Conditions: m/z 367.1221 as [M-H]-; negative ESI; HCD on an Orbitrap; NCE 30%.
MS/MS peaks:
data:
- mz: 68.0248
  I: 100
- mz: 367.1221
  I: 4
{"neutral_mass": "368.1307", "candidate_formulas": "C12H23F3O9 (-0.1 ppm), C16H18F2N4O4 (-0.6 ppm), C15H25FO7S (-3.1 ppm), C19H20N4O2S (-3.6 ppm), C20H26Cl2O2 (-4.4 ppm); 52 CHNOPSFCl formulas within 5 ppm", "formula": "C19H20N4O2S", "fragments": "68.0248 C2H2N3-", "smiles": "c1cc2c(cc1S(=O)(=O)Nc1ccc(Cn3cncn3)cc1)CCCC2", "name": "N-{4-[(1H-1,2,4-TRIAZOL-1-YL)METHYL]PHENYL}-5,6,7,8-TETRAHYDRONAPHTHALENE-2-SULFONAMIDE"}
